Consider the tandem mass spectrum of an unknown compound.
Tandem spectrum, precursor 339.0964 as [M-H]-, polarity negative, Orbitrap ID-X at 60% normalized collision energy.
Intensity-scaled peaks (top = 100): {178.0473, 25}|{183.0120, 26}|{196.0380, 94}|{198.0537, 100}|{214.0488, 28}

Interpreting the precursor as [M-H]- gives M = 339.0964 + 1.0073, i.e. 340.1037 Da.
With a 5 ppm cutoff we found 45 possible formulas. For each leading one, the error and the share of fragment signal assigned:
C16H15F3N2O3 +0.6 ppm, 100%
C11H21FN4O3S2 -0.7 ppm, 100%
C12H25N2O3PS2 -2.2 ppm, 91%
Tie-break: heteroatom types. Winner C16H15F3N2O3 (+0.6 ppm, RDBE 9); runner-up C11H21FN4O3S2 needs more element kinds.
Reading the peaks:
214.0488 C10H7F3NO-, loss of C6H7NO2
198.0537 C10H7F3N-, loss of C6H7NO3
196.0380 C10H5F3N-, loss of C6H9NO3
178.0473 C10H6F2N-, loss of C6H8FNO3
Structural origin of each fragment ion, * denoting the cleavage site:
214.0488 *C(=O)c1cc2cc(C(F)(F)F)ccc2n1*
198.0537 *c1cc2cc(C(F)(F)F)ccc2n1C
196.0380 *c1cc2cc(C(F)(F)F)ccc2n1C
The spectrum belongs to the C16H15F3N2O3 compound c1(C(F)(F)F)ccc2c(c1)cc(C(=O)N1CCC(C(=O)O)C1)n2C.
